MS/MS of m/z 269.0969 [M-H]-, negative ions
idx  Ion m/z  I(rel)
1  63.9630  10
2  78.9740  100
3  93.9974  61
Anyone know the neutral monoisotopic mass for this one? 270.1038. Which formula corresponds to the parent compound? C12H18N2O3S. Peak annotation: 93.9974 CH4NO2S-, 78.9740 HNO2S-, 63.9630 O2S-. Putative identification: 4-ethyl-N-(2-methanesulfonamidoethyl)benzamide. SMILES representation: CCc1ccc(C(=O)NCCNS(C)(=O)=O)cc1. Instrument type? Bruker timsTOF Pro 2. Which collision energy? 60 eV. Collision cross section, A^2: 167.8.
